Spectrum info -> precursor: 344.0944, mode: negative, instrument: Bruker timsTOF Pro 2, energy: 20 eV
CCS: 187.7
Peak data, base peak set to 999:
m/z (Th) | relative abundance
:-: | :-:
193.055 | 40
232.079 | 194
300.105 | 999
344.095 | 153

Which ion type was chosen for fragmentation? [M-H]-. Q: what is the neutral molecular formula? C18H16FNO5. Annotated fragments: 300.105 C17H15FNO3-, 232.079 C13H11FNO2-, 193.055 C10H8FNO2-. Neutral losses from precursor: CO2 (carbon dioxide) to 300.105. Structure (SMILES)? COc1ccccc1Oc1ccc(NC(=O)C2(C(=O)O)CC2)cc1F.
